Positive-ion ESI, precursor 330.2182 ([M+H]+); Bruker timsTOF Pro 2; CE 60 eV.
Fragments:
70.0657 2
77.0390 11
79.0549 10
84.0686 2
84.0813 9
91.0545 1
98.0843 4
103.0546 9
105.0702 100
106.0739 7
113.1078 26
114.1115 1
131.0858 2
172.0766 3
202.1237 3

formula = C19H27N3O2
smiles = C=CCNC(=O)C(C)N1CCN(C(=O)Cc2ccccc2C)CC1
